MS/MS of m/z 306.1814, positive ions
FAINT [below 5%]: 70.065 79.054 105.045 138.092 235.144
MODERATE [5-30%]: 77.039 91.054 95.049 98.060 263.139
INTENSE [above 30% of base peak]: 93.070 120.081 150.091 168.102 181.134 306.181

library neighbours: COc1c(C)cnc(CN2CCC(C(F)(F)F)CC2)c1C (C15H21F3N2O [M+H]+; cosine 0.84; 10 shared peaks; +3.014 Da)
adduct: [M+H]+
formula: C16H23N3O3
precursor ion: C16H24N3O3+
diagnostic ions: 70.065 = pyrrolinium (proline/pyrrolidine immonium)
smiles: COc1c(C)cnc(CN(C)C(=O)C2CC(=O)N(C)C2)c1C
instrument: Orbitrap ID-X
collision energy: merged NCE 20/30/60
